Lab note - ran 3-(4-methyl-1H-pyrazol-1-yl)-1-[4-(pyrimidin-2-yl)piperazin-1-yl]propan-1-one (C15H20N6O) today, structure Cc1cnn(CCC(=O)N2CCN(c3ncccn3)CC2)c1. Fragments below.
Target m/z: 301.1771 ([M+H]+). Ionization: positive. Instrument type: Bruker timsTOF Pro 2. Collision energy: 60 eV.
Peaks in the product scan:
(122.0723, 1000) C6H8N3+
(83.0612, 534) C4H7N2+
(148.0882, 240) C8H10N3+
(95.0615, 143) C5H7N2+
(79.0301, 114) C4H3N2+
(80.0506, 94) C5H6N+
(133.0642, 82)
(96.0566, 80) C4H6N3+
